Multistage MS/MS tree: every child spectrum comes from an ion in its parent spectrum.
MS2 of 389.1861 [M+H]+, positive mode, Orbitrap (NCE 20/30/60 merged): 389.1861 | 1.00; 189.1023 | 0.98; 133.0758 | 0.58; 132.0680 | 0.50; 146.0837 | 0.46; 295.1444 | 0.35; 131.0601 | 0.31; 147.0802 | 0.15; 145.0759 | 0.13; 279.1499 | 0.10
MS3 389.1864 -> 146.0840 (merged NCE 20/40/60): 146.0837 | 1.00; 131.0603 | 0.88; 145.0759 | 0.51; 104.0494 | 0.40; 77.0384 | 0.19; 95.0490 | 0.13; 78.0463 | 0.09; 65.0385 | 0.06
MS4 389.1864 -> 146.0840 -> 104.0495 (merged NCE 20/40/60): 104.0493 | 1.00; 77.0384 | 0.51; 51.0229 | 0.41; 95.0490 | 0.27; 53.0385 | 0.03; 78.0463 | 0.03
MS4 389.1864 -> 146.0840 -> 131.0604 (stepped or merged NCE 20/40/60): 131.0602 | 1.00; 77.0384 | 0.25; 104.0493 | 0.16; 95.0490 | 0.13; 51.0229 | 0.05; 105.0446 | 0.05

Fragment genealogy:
C24H25N2O3+ -(C15H15O3)-> C9H10N2+ -(C2H4N)-> C7H6N+
C24H25N2O3+ -(C15H15O3)-> C9H10N2+ -(CH3)-> C8H7N2+
formula: C24H24N2O3
smiles: Cc1ccc(OCC(O)Cn2c(COc3ccccc3)nc3ccccc32)cc1
